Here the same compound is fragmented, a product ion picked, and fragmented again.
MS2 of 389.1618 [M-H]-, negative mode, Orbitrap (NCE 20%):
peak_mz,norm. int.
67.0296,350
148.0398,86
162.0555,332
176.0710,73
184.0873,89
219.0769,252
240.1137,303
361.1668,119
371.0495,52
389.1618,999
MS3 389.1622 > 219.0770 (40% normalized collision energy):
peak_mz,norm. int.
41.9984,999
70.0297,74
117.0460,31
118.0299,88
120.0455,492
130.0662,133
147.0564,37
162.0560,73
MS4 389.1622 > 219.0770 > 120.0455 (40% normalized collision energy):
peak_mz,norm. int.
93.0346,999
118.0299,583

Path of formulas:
C22H21N4O3- -(C11H10N2)-> C11H11N2O3- -(C4H5NO2)-> C7H6NO-
What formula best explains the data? C22H22N4O3
Please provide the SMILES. N(Cc1ccccc1Cn1ccnc1)C(=O)CN1C(=O)C(C)Oc2ccccc21
